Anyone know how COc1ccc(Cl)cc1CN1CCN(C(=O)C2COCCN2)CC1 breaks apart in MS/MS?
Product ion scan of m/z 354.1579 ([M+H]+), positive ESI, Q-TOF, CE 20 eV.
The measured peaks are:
strong (>30%): 241.1113 [C12H18ClN2O+] 354.1592 [C17H25ClN3O3+]
medium (5-30%): 86.0614 [C4H8NO+] 155.0267 [C8H8ClO+] 240.0798
